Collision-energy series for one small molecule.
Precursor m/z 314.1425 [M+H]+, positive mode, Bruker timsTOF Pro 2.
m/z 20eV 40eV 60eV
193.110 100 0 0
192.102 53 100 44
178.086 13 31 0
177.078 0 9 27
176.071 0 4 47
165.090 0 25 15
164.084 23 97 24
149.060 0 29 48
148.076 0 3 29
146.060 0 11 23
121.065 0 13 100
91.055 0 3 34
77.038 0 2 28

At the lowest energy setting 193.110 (C11H15NO2+) is the base peak; at the highest, 121.065 (C8H9O+) is.
Which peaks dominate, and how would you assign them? 193.110 C11H15NO2+, 192.102 C11H14NO2+, 178.086 C10H12NO2+, 177.078 C10H11NO2+, 176.071 C10H10NO2+, 164.084 C10H12O2+, 149.060 C9H9O2+, 148.076 C9H10NO+
Neutral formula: C15H23NO4S
Title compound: 2-(butane-1-sulfonyl)-6,7-dimethoxy-1,2,3,4-tetrahydroisoquinoline
Annotated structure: CCCCS(=O)(=O)N1CCc2cc(OC)c(OC)cc2C1
